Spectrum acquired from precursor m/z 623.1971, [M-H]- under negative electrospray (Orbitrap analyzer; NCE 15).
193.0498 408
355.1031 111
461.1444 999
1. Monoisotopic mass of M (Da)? 624.2054
2. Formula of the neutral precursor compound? C29H36O15
3. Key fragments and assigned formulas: 461.1444 C23H25O10-; 355.1031 C16H19O9-; 193.0498 C10H9O4-
4. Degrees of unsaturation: 12
5. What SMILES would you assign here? COc1cc(C=CC(=O)OCc2ccc(OC3OC(CO)C(O)C(O)C3O)cc2)ccc1OC1OC(CO)C(O)C(O)C1O
6. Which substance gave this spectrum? Bletilloside A
